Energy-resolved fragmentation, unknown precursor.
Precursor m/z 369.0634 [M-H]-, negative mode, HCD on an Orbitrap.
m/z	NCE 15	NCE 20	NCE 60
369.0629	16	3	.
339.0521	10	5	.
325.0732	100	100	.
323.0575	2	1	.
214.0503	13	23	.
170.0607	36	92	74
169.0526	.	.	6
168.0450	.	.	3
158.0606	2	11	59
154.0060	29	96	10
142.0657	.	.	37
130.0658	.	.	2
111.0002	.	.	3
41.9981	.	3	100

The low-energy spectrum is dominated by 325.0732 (C18H14ClN2O2-), the high-energy spectrum by 41.9981 (CNO-).
Assigned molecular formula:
C19H15ClN2O4
Compound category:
Benzenoids > Benzene and substituted derivatives > Benzoic acids and derivatives
Structure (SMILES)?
O=C(NC(Cc1cc(=O)[nH]c2ccccc12)C(=O)O)c1ccc(Cl)cc1
Name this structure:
rebamipide
